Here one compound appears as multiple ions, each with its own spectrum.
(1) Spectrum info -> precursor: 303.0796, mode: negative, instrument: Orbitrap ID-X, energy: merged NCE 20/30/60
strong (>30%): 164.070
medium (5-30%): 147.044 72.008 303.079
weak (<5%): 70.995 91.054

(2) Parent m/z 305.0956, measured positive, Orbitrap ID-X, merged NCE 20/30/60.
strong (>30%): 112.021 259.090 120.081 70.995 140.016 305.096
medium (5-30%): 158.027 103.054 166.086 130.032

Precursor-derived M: 304.0869 from 303.0796 as [M-H]-, 304.0883 from 305.0956 as [M+H]+.
formula	C15H16N2O3S
fragments	from the [M-H]- precursor, 164.070 C9H10NO2-; 147.044 C9H7O2-; 72.008 C2H2NO2-
class	Amino acids, peptides, and analogues
smiles	Cc1nc(CC(=O)NC(Cc2ccccc2)C(=O)O)cs1
name	EiM08-15093
